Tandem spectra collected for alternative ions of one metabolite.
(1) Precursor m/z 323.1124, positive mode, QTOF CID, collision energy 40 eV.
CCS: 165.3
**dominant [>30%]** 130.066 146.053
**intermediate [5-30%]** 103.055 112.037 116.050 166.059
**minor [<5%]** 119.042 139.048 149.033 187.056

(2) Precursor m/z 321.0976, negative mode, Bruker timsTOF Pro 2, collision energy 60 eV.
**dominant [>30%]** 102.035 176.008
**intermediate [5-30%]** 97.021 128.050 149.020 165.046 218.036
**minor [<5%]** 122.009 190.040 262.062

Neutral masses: 322.1051 from 323.1124 as [M+H]+, 322.1049 from 321.0976 as [M-H]-.
Q: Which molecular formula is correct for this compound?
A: C15H13F3N4O
Q: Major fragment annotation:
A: from the [M-H]- precursor, 262.062 C13H7F3N3-, 218.036 C13H4N3O-, 176.008 C5HF3N3O-, 128.050 C9H6N-, 102.035 C7H4N-
Q: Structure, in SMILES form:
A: Cn1ncc(NC(=O)CCc2ccc(C#N)cc2)c1C(F)(F)F
Q: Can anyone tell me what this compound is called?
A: 3-(4-cyanophenyl)-N-[1-methyl-5-(trifluoromethyl)-1H-pyrazol-4-yl]propanamide
